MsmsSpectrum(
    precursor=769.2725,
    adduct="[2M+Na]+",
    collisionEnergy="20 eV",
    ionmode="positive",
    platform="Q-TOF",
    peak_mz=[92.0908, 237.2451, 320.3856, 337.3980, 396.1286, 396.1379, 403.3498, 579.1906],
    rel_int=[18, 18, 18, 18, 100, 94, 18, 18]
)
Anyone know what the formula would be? C20H18F3N3O
